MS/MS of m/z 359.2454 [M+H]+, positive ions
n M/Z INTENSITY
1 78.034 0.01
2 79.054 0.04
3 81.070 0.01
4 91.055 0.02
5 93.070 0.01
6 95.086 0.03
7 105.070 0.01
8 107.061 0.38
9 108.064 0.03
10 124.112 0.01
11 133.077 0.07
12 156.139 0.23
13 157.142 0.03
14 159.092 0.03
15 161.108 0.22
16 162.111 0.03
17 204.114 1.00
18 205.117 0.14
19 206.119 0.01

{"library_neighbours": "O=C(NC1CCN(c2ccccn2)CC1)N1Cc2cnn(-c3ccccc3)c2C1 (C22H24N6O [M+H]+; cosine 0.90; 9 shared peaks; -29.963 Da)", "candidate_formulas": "C13H30N10S (+1.6 ppm), C14H32F2N4O4 (-2.9 ppm), C20H30N4O2 (+3.5 ppm), C15H31ClN8 (+5.9 ppm), C19H34O6 (+7.2 ppm); 22 CHNOPSFCl formulas within 10 ppm", "formula": "C20H30N4O2", "groups": "methoxy, urea, pyridine, piperidine", "smiles": "O(C)CC1(C2CCC2)CN(C(=O)NC2CCN(c3ccccn3)CC2)C1", "instrument": "Bruker timsTOF Pro 2", "collision_energy": "40 eV", "ccs": "192.0"}
